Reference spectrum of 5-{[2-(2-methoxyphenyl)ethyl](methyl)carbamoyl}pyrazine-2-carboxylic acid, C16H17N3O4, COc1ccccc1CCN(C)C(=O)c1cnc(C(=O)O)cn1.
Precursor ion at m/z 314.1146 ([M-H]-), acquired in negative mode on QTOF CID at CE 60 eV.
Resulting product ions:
66.034 49
79.030 403
91.030 41
91.055 88
92.026 30
93.009 25
93.034 53
93.046 315
103.055 25
105.033 42
106.042 439
107.050 238
117.035 181
119.050 999
120.020 170
123.054 25
136.052 107
146.061 24
167.062 43
183.056 25
CCS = 171.9
